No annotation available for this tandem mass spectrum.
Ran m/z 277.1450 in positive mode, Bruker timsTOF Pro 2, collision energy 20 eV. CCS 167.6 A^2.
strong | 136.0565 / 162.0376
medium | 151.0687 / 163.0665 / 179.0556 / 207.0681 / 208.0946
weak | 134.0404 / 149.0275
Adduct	[M+H]+
Neutral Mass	276.1386
Formula	C14H17FN4O
Groups	amide; benzene ring; aryl fluoride
Smiles	CCC(C)(C)NC(=O)c1cn(-c2ccc(F)cc2)nn1
